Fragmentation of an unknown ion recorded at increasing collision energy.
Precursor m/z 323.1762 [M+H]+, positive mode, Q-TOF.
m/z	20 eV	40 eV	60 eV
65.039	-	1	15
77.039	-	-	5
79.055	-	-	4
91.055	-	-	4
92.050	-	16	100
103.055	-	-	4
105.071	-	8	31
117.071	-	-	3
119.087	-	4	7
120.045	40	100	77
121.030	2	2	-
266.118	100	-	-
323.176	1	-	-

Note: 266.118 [C17H16NO2+] is the top peak at low CE, replaced by 92.050 [C6H6N+] once the energy is high.
FRAGMENTS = 266.118 C17H16NO2+; 120.045 C7H6NO+; 105.071 C8H9+; 92.050 C6H6N+
FORMULA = C20H22N2O2
SMILES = Cc1ccc(CCC(=O)Nc2ccc(C(=O)NC3CC3)cc2)cc1
